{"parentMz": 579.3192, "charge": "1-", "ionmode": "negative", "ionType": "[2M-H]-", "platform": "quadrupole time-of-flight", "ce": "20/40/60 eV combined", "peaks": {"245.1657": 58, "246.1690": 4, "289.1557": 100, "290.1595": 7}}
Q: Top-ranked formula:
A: C16H22N2O3
Q: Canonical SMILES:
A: NCC(NC(=O)c1ccc(C(=O)O)cc1)C1CCCCC1
Q: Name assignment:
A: 4-[(2-amino-1-cyclohexylethyl)carbamoyl]benzoic acid
